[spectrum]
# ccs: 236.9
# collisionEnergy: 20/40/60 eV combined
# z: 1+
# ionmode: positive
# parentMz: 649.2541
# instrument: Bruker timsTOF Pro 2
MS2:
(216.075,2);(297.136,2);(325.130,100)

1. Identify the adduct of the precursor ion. [2M+H]+
2. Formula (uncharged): C17H16N4O3
3. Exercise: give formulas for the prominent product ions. 325.130 C17H17N4O3+
4. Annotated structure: CCc1nnc2n1CCN(C(=O)c1cc(=O)c3ccccc3o1)C2
5. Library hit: 2-{3-ethyl-5H,6H,7H,8H-[1,2,4]triazolo[4,3-a]pyrazine-7-carbonyl}-4H-chromen-4-one
